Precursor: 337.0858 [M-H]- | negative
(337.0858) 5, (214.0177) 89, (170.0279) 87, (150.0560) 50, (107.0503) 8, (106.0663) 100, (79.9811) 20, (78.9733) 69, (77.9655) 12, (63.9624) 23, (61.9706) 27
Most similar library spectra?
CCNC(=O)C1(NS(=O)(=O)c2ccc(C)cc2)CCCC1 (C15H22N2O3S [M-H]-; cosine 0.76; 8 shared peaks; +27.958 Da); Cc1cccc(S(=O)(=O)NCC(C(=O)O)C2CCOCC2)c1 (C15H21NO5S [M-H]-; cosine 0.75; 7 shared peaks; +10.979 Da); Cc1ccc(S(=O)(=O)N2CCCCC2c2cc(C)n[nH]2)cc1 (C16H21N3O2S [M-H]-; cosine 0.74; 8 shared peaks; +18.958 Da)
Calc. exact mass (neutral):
338.0936
Formula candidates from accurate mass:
C15H18N2O5S (-1.7 ppm), C21H16F2S (-3.0 ppm), C16H19O6P (+3.4 ppm), C14H16FN4O3P (-3.9 ppm); 47 CHNOPSFCl formulas within 5 ppm
Suggest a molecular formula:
C15H18N2O5S
Can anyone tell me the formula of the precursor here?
C15H17N2O5S-
Interpreted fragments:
214.0177 C8H8NO4S-, 170.0279 C7H8NO2S-, 106.0663 C7H8N-
Give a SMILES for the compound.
Cc1cc(C(=O)O)ccc1S(=O)(=O)NC(C)c1c(C)noc1C
Instrument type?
Orbitrap ID-X, MSn scans merged into one pseudo-MS2
Which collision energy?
stepped or merged NCE 20/30/40/60
